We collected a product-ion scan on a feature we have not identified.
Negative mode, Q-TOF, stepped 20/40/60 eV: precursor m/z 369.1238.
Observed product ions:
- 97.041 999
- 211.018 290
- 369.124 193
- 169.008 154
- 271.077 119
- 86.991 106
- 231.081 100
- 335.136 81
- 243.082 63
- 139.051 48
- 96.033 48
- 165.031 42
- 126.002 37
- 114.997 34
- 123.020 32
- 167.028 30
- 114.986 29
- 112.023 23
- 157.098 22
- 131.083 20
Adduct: [M-H]-
Neutral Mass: 370.1311
Precursor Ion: C15H21N4O5S-
Fragments: 271.077 C11H15N2O4S-; 211.018 C8H7N2O3S-; 169.008 C6H5N2O2S-; 97.041 C4H5N2O-; 86.991 C3H3OS-
Formula: C15H22N4O5S
Rdbe: 7
Groups: amide, methoxy, thioether, piperazine
Smiles: COCC(=O)N1CCN(C(=O)CSCC(=O)Nc2cc(C)on2)CC1
